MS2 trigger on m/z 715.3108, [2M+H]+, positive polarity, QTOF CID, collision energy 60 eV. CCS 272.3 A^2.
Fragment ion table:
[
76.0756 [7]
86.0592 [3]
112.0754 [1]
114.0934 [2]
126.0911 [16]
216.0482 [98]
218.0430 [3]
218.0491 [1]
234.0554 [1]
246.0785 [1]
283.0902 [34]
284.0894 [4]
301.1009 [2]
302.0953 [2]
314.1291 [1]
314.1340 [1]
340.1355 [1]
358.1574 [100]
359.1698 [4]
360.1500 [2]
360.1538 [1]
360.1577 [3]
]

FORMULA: C19H23N3O2S
FRAGMENTS: 283.0902 C16H15N2OS+, 216.0482 C12H10NOS+, 126.0911 C7H12NO+, 86.0592 C4H8NO+, 76.0756 C3H10NO+
SMILES: Cc1ccc(-c2nc(C(=O)N3CC4OCCN(C)C4C3)cs2)c(C)c1
